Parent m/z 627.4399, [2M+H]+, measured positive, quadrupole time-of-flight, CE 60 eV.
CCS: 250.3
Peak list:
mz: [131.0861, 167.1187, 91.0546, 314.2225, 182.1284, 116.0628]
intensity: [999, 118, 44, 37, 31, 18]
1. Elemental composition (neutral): C19H27N3O
2. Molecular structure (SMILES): CN1CCC2(CCN(C(=O)NCc3ccc(C4CC4)cc3)C2)C1
3. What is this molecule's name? N-[(4-cyclopropylphenyl)methyl]-7-methyl-2,7-diazaspiro[4.4]nonane-2-carboxamide
